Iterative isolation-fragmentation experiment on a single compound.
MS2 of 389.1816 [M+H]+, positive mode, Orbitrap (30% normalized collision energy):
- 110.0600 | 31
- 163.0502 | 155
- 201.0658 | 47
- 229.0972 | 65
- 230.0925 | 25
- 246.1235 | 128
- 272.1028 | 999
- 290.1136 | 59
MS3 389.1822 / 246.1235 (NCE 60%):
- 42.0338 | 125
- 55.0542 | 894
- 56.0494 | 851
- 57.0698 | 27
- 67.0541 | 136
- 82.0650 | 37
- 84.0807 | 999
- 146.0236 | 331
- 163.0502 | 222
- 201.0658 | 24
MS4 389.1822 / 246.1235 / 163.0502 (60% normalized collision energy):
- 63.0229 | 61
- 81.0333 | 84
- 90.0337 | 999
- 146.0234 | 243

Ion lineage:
C19H25N4O5+, minus C6H9NO3 gives C13H16N3O2+, minus C5H9N gives C8H7N2O2+
FORMULA: C19H24N4O5
SMILES: C(=O)(NC(C)C(=O)OCC)N1CCC(n2c(=O)[nH]c3ccccc3c2=O)CC1
